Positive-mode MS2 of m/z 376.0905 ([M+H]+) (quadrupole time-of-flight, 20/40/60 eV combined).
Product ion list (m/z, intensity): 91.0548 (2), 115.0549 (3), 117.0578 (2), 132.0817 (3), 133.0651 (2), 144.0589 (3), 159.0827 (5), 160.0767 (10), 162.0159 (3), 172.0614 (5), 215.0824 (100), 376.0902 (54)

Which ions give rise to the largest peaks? 215.0824 C12H11N2O2+. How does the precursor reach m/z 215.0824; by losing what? C4H7N3S2. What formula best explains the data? C16H17N5O2S2. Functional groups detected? amide, phenol, thioether, benzene ring, pyrazole. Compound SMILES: c1(C)ccc(-c2cc(C(=O)Nc3nnc(SCC)s3)[nH]n2)c(O)c1C. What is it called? N-[5-(ethylsulfanyl)-1,3,4-thiadiazol-2-yl]-3-(2-hydroxy-3,4-dimethylphenyl)-1H-pyrazole-5-carboxamide.
